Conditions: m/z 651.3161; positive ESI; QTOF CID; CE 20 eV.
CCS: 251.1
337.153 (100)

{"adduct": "[2M+Na]+", "formula": "C18H22N2O3", "fragments": "337.153 C18H22N2NaO3+", "rdbe": "9"}
